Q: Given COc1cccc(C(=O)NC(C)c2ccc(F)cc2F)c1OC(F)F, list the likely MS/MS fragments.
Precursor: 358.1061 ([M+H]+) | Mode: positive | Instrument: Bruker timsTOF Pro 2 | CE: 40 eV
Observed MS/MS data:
{101.040, 13%} {121.046, 23%} {136.017, 4%} {141.052, 96%} {151.040, 100%}(C8H7O3+)
{198.057, 3%}(C9H9FNO3+)
Ion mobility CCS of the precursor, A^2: 175.4
